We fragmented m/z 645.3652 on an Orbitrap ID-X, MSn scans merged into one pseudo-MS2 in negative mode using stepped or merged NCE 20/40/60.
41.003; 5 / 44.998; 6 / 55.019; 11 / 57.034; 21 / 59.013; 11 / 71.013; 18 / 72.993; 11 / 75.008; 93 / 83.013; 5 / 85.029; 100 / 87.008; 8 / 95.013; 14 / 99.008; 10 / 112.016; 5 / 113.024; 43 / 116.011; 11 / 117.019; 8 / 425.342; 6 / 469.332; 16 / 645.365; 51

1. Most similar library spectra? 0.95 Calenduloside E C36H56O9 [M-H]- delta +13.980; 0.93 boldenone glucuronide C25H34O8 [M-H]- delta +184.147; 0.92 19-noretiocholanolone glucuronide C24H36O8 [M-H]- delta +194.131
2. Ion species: [M-H]-
3. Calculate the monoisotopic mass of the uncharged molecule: 646.3717
4. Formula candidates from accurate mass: C27H48F2N10O6 (-0.2 ppm), C32H59ClN4O3S2 (+1.2 ppm), C36H54O10 (+1.2 ppm), C37H53ClF2N2O3 (+1.9 ppm), C32H53F3N4O4S (-2.3 ppm); 201 CHNOPSFCl formulas within 5 ppm
5. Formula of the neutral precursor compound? C36H54O10
6. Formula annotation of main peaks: 113.024 C5H5O3-, 85.029 C4H5O2-, 75.008 C2H3O3-
7. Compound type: Lipids and lipid-like molecules > Prenol lipids
8. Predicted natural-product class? Terpenoids > Triterpenoids > Oleanane triterpenoids
9. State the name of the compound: Monoglucuronylglycyrrhetinic acid
10. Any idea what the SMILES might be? CC1(C(=O)O)CCC2(C)CCC3(C)C(=CC(=O)C4C5(C)CCC(OC6OC(C(=O)O)C(O)C(O)C6O)C(C)(C)C5CCC43C)C2C1
11. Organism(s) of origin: Glycyrrhiza uralensis, Glycyrrhiza inflata, Glycyrrhiza glabra
